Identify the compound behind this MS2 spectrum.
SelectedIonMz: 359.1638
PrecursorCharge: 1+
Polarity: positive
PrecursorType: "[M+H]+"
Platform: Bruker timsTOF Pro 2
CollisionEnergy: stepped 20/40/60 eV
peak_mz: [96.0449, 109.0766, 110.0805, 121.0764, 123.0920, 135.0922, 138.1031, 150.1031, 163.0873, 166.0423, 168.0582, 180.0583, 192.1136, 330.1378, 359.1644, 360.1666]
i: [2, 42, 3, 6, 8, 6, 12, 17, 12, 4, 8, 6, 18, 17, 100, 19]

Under [M+H]+, neutral M equals 359.1638 - 1.0073 = 358.1565 Da.
Mass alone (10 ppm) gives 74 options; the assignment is C19H23ClN4O, error +1.4 ppm, RDBE 10.
Fragment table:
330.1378 C18H21ClN3O+, loss of CH3N
192.1136 C10H14N3O+, loss of C9H10ClN
180.0583 C10H11ClN+, loss of C9H13N3O
168.0582 C9H11ClN+, loss of C10H13N3O
163.0873 C9H11N2O+, loss of C10H13ClN2
150.1031 C8H12N3+, loss of C11H12ClNO
138.1031 C7H12N3+, loss of C12H12ClNO
123.0920 C7H11N2+, loss of C12H13ClN2O
109.0766 C6H9N2+, loss of C13H15ClN2O
Likely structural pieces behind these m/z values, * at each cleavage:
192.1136 *C(=O)C1CNCC1c1cnn(C)c1C
168.0582 *N1CCc2cc(Cl)ccc2C1
138.1031 *NCC(*)c1cnn(C)c1C
123.0920 *CC(*)c1cnn(C)c1C
Note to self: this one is Cc1c(C2CNCC2C(=O)N2CCc3cc(Cl)ccc3C2)cnn1C, C19H23ClN4O.
